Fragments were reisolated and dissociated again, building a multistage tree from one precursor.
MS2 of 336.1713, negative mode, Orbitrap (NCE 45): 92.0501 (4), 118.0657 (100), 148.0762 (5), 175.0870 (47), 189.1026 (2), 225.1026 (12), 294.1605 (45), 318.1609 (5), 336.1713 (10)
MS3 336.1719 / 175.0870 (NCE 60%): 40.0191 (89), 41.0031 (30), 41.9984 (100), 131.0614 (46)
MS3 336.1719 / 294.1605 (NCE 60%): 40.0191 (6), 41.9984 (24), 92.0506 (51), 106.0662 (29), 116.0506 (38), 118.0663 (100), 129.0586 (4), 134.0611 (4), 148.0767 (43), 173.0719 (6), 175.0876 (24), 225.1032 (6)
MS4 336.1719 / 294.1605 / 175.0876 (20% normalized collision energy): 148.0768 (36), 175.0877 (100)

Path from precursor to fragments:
C20H22N3O2-, minus C10H11NO gives C10H11N2O-
C20H22N3O2-, minus C2H2O gives C18H20N3O-, minus C8H9N gives C10H11N2O-
Adduct: [M-H]-
Formula: C20H23N3O2
Smiles: CC(=O)Nc1cc(C(=O)N2CCN(c3ccccc3)CC2)ccc1C
